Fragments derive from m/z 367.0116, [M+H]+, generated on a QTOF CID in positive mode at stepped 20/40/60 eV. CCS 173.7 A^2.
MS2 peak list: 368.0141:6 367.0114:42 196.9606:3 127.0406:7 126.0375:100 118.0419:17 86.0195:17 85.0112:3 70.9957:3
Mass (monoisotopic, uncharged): 366.0038
Determine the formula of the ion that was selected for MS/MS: C15H16BrN2O2S+
Fragment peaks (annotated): 126.0375 C6H8NS+, 118.0419 C8H6O+
Annotate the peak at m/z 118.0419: C8H6O+
What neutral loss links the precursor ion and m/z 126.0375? C9H8BrNO2
Which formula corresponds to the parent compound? C15H15BrN2O2S
Note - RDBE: 9
Substructure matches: amide, benzene ring, thiazole, aryl bromide
Molecular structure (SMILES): c1(C)sc(CNC(=O)C2COc3ccc(Br)cc32)nc1C
Compound: 5-bromo-N-[(4,5-dimethyl-1,3-thiazol-2-yl)methyl]-2,3-dihydro-1-benzofuran-3-carboxamide
